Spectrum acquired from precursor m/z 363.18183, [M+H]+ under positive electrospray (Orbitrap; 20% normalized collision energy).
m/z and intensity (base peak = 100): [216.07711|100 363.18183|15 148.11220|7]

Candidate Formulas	C14H27F4N2O2P (-0.2 ppm), C21H22N4O2 (+0.8 ppm), C15H28Cl2N6 (-1.9 ppm), C9H25F2N8O3P (-2.7 ppm); 34 CHNOPSFCl formulas within 5 ppm
Formula	C21H22N4O2
Smiles	CCc1ccc(C2CNCCN2C(=O)c2n[nH]c(=O)c3ccccc23)cc1
